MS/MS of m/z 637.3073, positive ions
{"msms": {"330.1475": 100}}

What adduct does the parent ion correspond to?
[2M+Na]+
Monoisotopic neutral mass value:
307.1584
Predicted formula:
C17H22FNO3
Annotate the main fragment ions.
330.1475 C17H22FNNaO3+
Which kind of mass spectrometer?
Bruker timsTOF Pro 2
Which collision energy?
20/40/60 eV combined
CCS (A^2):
235.9
